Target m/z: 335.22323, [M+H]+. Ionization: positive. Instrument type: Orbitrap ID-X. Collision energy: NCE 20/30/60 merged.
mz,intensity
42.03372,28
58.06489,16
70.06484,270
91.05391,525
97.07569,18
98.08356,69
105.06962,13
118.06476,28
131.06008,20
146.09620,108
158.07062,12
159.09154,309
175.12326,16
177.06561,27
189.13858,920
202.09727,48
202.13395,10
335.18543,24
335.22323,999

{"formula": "C21H26N4", "smiles": "CCn1c(CN2CCN(Cc3ccccc3)CC2)nc2ccccc21"}
